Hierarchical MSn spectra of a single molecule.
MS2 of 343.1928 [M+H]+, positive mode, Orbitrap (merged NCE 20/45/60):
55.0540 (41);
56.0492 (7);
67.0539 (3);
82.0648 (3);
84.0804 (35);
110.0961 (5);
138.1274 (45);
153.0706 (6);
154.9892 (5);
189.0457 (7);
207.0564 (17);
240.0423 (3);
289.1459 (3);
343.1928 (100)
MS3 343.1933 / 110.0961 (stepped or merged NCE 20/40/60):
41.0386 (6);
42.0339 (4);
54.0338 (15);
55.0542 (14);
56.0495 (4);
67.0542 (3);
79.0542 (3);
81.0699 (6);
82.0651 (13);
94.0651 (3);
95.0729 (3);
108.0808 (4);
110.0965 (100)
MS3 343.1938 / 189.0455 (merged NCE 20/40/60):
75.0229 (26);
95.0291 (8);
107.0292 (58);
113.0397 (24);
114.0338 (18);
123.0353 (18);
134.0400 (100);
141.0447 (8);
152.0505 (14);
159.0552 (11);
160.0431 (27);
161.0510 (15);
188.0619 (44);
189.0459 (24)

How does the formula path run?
C19H24FN4O+, minus C12H12FN3O gives C7H12N+
C19H24FN4O+, minus C9H18N2 gives C10H6FN2O+
{"formula": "C19H23FN4O", "smiles": "O=C(NC1CCN(CC2CC2)CC1)c1ccn(-c2ccc(F)cc2)n1"}
